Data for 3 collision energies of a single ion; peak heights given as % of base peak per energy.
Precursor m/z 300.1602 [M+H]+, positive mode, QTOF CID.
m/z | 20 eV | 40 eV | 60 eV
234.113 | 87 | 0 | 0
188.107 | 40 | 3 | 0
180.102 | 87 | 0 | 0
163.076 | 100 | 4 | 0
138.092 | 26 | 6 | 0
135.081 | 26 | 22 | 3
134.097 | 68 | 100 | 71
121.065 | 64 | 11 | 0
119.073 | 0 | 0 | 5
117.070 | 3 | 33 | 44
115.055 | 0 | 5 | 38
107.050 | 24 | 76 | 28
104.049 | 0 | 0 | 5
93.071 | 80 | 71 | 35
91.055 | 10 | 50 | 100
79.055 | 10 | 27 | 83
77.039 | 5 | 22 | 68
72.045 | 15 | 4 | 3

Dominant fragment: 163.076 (C10H11O2+) at low energy, 91.055 (C7H7+) at high energy.
1. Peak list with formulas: 234.113 C13H16NO3+; 188.107 C12H14NO+; 180.102 C10H14NO2+; 163.076 C10H11O2+; 138.092 C8H12NO+; 135.081 C9H11O+; 134.097 C9H12N+; 121.065 C8H9O+
2. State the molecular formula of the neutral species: C18H21NO3
3. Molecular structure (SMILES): CCC(NC(=O)C1CC2C=CC1C2)(C(=O)O)c1ccccc1
